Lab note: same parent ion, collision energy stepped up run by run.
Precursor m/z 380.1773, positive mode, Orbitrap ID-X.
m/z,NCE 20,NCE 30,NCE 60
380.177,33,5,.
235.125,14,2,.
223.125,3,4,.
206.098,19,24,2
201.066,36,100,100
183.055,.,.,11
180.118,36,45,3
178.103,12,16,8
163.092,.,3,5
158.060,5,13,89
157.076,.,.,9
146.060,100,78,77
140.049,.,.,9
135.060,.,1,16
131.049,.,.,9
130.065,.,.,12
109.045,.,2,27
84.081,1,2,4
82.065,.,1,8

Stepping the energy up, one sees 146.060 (C9H8NO+) lose its lead to 201.066 (C11H9N2O2+).
ADDUCT: [M+H]+
FORMULA: C22H22FN3O2
SMILES: O=C(NCc1c[nH]c(=O)c2ccccc12)N1CCCCC1c1ccc(F)cc1
